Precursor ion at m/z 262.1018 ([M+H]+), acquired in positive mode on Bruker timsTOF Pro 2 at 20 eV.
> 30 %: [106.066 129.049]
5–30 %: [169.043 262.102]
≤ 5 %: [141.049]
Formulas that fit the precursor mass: C11H20NO2PS (-2.7 ppm), C12H20ClNOS (-3.4 ppm), C13H15N3OS (+3.6 ppm), C11H17FNO3P (+5.8 ppm), C15H16ClNO (+9.5 ppm); 23 CHNOPSFCl formulas within 10 ppm
What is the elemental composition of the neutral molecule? C13H15N3OS
Write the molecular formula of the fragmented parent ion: C13H16N3OS+
Candidate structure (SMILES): CCc1csc(NC(=O)CNc2ccccc2)n1
